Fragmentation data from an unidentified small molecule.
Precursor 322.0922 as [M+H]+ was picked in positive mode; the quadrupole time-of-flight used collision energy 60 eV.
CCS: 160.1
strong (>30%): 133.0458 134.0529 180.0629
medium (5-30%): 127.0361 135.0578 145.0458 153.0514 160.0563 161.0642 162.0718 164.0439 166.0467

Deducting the [M+H]+ adduct from the precursor gives 322.0922 - 1.0073 = 321.0849 Da.
Elemental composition C13H17F2NO4S (+0.9 ppm, RDBE 5), picked from 62 formulas within 10 ppm.
Fragment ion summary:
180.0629 C10H8F2N+, loss of C3H10O4S
164.0439 C10H6F2+, loss of C3H12NO4S
162.0718 C10H9FN+, loss of C3H9FO4S
134.0529 C9H7F+, loss of C4H11FNO4S
127.0361 C7H5F2+, loss of C6H13NO4S
Everything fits COCCS(=O)(=O)N1CC(O)CC1c1cc(F)ccc1F, a C13H17F2NO4S molecule.
Note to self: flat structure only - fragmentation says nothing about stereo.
